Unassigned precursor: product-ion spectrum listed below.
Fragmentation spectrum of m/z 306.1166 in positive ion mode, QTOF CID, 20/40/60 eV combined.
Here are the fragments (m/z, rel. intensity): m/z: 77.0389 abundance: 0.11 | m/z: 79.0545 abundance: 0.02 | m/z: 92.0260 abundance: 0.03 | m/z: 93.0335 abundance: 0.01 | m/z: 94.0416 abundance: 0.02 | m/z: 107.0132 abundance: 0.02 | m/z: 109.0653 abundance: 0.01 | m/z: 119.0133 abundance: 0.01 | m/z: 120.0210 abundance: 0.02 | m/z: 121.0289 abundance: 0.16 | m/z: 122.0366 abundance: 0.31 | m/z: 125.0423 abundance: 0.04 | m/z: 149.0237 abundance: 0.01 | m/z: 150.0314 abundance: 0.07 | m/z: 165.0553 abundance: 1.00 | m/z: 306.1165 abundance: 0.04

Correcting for [M+H]+, the parent compound comes out at 306.1166 - 1.0073 = 305.1093 Da.
Taking C16H19NO3S from the 38 candidates at 10 ppm (+2.5 ppm error, RDBE 8).
Explained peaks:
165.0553 C9H9O3+, loss of C7H11NS
150.0314 C8H6O3+, loss of C8H14NS
125.0423 C7H9S+, loss of C9H11NO3
122.0366 C7H6O2+, loss of C9H14NOS
121.0289 C7H5O2+, loss of C9H15NOS
92.0260 C6H4O+, loss of C10H16NO2S
77.0389 C6H5+, loss of C10H15NO3S; phenyl
The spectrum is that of 2,3-dimethoxy-N-(3,4,5-trimethylthiophen-2-yl)benzamide, C16H19NO3S, SMILES c1ccc(C(=O)Nc2sc(C)c(C)c2C)c(OC)c1OC.
